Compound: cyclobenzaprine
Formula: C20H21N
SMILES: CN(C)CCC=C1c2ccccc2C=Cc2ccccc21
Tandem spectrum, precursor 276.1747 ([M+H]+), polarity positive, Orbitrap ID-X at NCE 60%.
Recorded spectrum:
+++ (above 30% of base peak): 215.0861 [C17H11+]	216.0940 [C17H12+]
++ (5-30%): 58.0652 [C3H8N+]	84.0808 [C5H10N+]	115.0544 [C9H7+]	153.0701 [C12H9+]	191.0859 [C15H11+]	203.0861 [C16H11+]
